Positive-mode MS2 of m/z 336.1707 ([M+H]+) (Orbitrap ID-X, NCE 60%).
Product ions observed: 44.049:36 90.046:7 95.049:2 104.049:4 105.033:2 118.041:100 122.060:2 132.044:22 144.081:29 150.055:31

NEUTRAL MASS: 335.1634
FRAGMENTS: 150.055 C8H8NO2+; 144.081 C10H10N+; 132.044 C8H6NO+; 118.041 C8H6O+; 44.049 C2H6N+
DIAGNOSTIC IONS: 105.033 = benzoyl
FORMULA: C20H21N3O2
RDBE: 12
CLASS: Indoles and derivatives / N-alkylindoles
GROUPS: amide; tertiary amine; benzene ring; indole
SMILES: CN1CCc2c(c3ccccc3n2Cc2ccc(C(=O)NO)cc2)C1
NAME: Tubastatin A
